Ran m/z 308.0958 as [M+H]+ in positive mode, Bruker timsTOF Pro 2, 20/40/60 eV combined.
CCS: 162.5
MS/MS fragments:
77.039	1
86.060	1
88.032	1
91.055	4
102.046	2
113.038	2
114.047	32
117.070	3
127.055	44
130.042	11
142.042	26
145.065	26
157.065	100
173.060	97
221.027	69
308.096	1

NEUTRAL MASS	307.0878
FRAGMENTS	221.027 C11H9O3S+; 157.065 C11H9O+; 145.065 C10H9O+; 127.055 C10H7+; 114.047 C9H6+
NEUTRAL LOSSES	C4H9NO (morpholine) to 221.027
FORMULA	C15H17NO4S
RDBE	8
SMILES	COc1ccc(S(=O)(=O)N2CCOCC2)c2ccccc12
